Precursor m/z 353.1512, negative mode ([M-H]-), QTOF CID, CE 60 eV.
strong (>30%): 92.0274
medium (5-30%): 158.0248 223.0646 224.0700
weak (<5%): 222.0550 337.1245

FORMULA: C20H22N2O4
FRAGMENTS: 224.0700 C14H10NO2-; 223.0646 C14H9NO2-; 158.0248 C9H4NO2-; 92.0274 C6H4O-
GROUPS: amide; methoxy; benzene ring; morpholine
SMILES: COc1cccc(C(=O)Nc2ccc(CC(=O)N3CCOCC3)cc2)c1
